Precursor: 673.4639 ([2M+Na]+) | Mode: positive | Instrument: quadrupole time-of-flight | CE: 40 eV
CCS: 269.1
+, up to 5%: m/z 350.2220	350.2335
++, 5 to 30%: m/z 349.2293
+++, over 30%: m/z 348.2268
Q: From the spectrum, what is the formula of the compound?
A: C17H31N3O3
